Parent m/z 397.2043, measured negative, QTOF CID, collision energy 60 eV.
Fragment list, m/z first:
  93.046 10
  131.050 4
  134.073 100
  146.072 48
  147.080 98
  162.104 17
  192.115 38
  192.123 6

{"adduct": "[M-H]-", "formula": "C22H27FN4O2", "precursor_ion": "C22H26FN4O2-", "smiles": "c1cc(F)ccc1C1(NC(=O)Nc2ccc(N3CCOCC3)nc2C)CCCC1", "name": "3-[1-(4-fluorophenyl)cyclopentyl]-1-[2-methyl-6-(morpholin-4-yl)pyridin-3-yl]urea"}
